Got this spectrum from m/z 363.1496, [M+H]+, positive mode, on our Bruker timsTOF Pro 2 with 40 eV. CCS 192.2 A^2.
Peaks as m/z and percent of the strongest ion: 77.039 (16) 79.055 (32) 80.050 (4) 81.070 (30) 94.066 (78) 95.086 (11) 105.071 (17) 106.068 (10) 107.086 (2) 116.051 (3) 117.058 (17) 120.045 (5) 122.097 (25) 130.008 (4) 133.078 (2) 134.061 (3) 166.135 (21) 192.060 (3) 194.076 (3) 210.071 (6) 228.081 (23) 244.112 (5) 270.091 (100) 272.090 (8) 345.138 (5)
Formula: C17H22N4O3S. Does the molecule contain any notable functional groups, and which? amide, sulfone, benzene ring. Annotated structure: O=C(CS(=O)(=O)c1nc(CCC2CCCC2)n[nH]1)Nc1ccccc1.
